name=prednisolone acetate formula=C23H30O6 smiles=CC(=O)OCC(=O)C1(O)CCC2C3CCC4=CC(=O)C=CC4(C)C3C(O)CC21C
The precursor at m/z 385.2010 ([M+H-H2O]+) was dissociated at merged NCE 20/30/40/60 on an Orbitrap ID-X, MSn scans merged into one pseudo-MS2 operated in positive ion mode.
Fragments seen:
147.0804/999 <C10H11O+>
171.0805/434 <C12H11O+>
173.0963/389 <C12H13O+>
223.1119/320 <C16H15O+>
152.0620/296 <C12H8+>
43.0177/254 <C2H3O+>
128.0620/237 <C10H8+>
121.0646/230 <C8H9O+>
91.0542/185 <C7H7+>
119.0854/180 <C9H11+>
135.0805/177 <C9H11O+>
289.1599/176 <C21H21O+>
178.0778/168 <C14H10+>
307.1709/156
132.0570/154 <C9H8O+>
385.2034/145
